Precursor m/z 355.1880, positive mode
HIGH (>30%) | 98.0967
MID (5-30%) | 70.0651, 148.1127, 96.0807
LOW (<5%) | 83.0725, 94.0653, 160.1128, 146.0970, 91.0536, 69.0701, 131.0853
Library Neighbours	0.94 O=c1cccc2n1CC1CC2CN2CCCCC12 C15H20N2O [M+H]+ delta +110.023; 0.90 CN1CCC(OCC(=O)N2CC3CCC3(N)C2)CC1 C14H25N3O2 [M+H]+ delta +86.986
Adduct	[M+H]+
Formula	C18H22N6O2
Fragments	98.0967 C6H12N+; 96.0807 C6H10N+; 70.0651 C4H8N+
Smiles	CN1CCC(n2nnc3c2CC(c2nc(-c4ccco4)no2)CC3)CC1
Instrument	Bruker timsTOF Pro 2
Collision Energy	40 eV
Ccs	182.1
